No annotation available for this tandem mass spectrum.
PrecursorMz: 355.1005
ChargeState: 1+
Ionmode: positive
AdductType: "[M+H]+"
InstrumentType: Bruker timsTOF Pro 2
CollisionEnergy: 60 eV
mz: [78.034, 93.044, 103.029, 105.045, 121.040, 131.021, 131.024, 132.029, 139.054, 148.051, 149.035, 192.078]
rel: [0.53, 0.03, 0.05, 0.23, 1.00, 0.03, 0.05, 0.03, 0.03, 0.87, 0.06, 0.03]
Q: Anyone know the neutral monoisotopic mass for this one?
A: 354.0940
Q: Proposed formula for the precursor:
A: C15H14F3N4O3+
Q: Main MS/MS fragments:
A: 149.035 C7H5N2O2+; 131.024 C7H3N2O+; 121.040 C6H5N2O+; 105.045 C6H5N2+; 103.029 C6H3N2+
Q: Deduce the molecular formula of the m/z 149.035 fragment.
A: C7H5N2O2+
Q: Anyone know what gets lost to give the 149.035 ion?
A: C8H9F3N2O
Q: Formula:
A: C15H13F3N4O3
Q: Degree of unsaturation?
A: 10
Q: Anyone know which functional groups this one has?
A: amide, pyridine, trifluoromethyl
Q: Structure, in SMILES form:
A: NC(=O)c1ccc(C(=O)NCCOc2ccc(C(F)(F)F)cn2)nc1
Q: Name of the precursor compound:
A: N2-(2-{[5-(trifluoromethyl)pyridin-2-yl]oxy}ethyl)pyridine-2,5-dicarboxamide
